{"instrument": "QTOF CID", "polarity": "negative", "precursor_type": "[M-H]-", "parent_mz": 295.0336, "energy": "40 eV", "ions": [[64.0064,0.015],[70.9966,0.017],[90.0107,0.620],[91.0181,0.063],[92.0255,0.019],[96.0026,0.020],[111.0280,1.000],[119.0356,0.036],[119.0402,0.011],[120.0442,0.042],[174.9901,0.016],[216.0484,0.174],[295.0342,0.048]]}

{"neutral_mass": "296.0402", "precursor_ion": "C11H11N4O2S2-", "fragments": "119.0356 C5H3N4-; 111.0280 C6H7S-; 90.0107 C4N3-", "formula": "C11H12N4O2S2", "rdbe": "8", "groups": "aniline nitrogen; nitrile; sulfonamide; thiophene; pyrazole", "smiles": "C(#N)c1cn(C)nc1NS(=O)(=O)c1cc(C)c(C)s1"}
